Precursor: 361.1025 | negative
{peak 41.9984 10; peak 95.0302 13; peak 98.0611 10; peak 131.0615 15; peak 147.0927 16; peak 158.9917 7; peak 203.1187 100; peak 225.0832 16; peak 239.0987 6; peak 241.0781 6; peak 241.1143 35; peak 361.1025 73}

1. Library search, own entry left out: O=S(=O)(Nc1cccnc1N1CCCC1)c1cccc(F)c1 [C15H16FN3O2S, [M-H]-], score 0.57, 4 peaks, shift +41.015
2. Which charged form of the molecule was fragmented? [M-H]-
3. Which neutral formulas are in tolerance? C15H24Cl2N4S (-0.3 ppm), C18H19FN2O3S (-0.7 ppm), C13H22N4O4S2 (+4.2 ppm); 57 CHNOPSFCl formulas within 5 ppm
4. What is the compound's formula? C18H19FN2O3S
5. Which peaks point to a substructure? 41.9984 = cyanate
6. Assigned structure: Cc1ccc(NS(=O)(=O)c2ccc(F)cc2)cc1N1CCCCC1=O
7. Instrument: Orbitrap ID-X, MSn scans merged into one pseudo-MS2
8. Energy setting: merged NCE 20/40/60
